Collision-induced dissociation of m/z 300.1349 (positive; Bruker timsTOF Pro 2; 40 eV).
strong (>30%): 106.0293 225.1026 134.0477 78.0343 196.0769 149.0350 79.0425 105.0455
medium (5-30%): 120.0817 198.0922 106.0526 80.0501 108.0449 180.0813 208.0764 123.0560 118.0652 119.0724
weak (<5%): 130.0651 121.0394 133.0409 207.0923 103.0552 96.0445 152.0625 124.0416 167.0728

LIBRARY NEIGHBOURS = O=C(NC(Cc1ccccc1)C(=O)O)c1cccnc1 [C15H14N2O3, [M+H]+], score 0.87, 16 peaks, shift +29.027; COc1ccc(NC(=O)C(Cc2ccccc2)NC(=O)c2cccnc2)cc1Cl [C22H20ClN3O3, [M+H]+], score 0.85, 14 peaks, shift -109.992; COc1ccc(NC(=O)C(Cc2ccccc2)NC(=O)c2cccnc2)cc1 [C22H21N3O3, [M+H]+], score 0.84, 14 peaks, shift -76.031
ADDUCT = [M+H]+
FORMULA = C16H17N3O3
FRAGMENTS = 225.1026 C14H13N2O+; 134.0477 C7H6N2O+; 120.0817 C8H10N+; 106.0526 C6H6N2+; 106.0293 C6H4NO+; 105.0455 C6H5N2+; 79.0425 C5H5N+; 78.0343 C5H4N+
GROUPS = amide; benzene ring; pyridine
SMILES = CONC(=O)C(Cc1ccccc1)NC(=O)c1cccnc1
